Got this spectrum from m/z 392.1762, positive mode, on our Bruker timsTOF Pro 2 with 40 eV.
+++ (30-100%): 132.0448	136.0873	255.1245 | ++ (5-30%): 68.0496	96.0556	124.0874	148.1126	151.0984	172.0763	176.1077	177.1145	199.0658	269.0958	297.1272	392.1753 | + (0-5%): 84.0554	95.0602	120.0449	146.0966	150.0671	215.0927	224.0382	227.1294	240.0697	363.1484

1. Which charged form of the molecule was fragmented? [M+H]+
2. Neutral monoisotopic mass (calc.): 391.1678
3. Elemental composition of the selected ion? C18H26N5O3S+
4. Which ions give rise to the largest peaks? 269.0958 C12H17N2O3S+, 199.0658 C7H11N4OS+, 176.1077 C11H14NO+, 151.0984 C7H11N4+, 148.1126 C10H14N+, 136.0873 C7H10N3+, 124.0874 C6H10N3+, 68.0496 C4H6N+
5. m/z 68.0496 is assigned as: C4H6N+
6. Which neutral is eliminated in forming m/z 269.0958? C6H9N3
7. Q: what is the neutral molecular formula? C18H25N5O3S
8. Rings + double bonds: 9
9. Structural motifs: amide, sulfonamide, benzene ring
10. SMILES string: CCN(CC)C(=O)c1ccc(S(=O)(=O)NCc2nnc(C)n2C2CC2)cc1
